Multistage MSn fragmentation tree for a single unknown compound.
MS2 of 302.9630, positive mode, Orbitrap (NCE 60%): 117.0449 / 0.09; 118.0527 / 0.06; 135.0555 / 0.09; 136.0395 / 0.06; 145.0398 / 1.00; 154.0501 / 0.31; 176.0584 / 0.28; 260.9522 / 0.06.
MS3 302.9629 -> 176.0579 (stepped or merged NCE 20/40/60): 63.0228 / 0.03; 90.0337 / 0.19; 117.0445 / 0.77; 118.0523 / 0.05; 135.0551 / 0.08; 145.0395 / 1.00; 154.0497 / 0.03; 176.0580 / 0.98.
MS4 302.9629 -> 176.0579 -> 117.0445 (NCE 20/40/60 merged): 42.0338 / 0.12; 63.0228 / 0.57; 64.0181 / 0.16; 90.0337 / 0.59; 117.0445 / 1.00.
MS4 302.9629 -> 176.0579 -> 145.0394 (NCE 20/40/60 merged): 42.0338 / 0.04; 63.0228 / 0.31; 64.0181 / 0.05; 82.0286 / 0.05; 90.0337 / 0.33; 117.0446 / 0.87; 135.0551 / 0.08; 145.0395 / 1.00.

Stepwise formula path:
C9H8IN2O2+ -(I)-> C9H8N2O2+ -(C2H3O2)-> C7H5N2+
C9H8IN2O2+ -(I)-> C9H8N2O2+ -(CH3O)-> C8H5N2O+
1. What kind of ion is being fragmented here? [M+H]+
2. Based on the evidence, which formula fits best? C9H7IN2O2
3. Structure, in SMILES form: COC(=O)c1ccc2ncc(I)n2c1
4. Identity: Methyl 3-iodoimidazo[1,2-a]pyridine-6-carboxylate
